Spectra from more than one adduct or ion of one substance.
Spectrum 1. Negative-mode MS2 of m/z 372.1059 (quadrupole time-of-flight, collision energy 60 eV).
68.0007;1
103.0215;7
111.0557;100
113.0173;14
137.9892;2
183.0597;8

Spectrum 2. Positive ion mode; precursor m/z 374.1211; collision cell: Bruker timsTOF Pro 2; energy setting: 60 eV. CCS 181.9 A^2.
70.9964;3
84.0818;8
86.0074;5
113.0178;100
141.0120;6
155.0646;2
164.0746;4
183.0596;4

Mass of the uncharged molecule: 373.1132 from 372.1059 as [M-H]-, 373.1138 from 374.1211 as [M+H]+.
Which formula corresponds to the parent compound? C15H23N3O4S2
Assign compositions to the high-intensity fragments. from the [M-H]- precursor, 183.0597 C8H11N2OS-, 113.0173 C4H5N2S-, 103.0215 C4H7OS-
Annotated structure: CCN(C(=O)Cc1csc(NC(=O)C(C)C)n1)C1CCS(=O)(=O)C1
